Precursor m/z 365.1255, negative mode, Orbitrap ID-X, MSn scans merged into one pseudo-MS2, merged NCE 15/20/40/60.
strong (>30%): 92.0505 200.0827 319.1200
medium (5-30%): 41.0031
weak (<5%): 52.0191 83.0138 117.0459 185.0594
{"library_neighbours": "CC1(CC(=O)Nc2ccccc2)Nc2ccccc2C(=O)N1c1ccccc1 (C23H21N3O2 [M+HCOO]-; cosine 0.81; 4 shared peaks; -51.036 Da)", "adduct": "[M+HCOO]-", "neutral_mass": "320.1273", "candidate_formulas": "C18H16N4O2 (-0.1 ppm), C11H21F4N2O2P (-1.2 ppm), C10H20N6O4S (+1.9 ppm), C9H22ClFN4O5 (+3.2 ppm), C17H20O6 (+4.1 ppm); 27 CHNOPSFCl formulas within 5 ppm", "formula": "C18H16N4O2", "neutral_losses": "CH2O2 (formic acid from the adduct) to 319.1200", "smiles": "Cn1nc(-c2cccc(NC(=O)Nc3ccccc3)c2)ccc1=O"}
